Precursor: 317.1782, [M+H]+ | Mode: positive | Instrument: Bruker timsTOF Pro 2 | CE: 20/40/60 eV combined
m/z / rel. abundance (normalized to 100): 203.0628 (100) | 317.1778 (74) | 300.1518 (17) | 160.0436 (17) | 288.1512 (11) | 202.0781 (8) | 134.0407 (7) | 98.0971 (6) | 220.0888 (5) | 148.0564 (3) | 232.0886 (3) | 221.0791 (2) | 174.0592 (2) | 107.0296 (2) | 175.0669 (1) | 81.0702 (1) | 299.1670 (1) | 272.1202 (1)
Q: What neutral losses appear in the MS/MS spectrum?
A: H3N (ammonia) to 300.1518
Q: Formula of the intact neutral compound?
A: C17H21FN4O
Q: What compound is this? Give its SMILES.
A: Cc1cc(C(=O)NC2CCNC2(C)C)nn1-c1ccc(F)cc1
